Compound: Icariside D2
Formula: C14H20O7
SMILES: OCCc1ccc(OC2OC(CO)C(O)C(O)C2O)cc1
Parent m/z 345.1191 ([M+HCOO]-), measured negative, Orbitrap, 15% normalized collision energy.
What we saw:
44.9981; 100
137.0610; 8
161.0458; 5
299.1123; 5
345.1171; 15
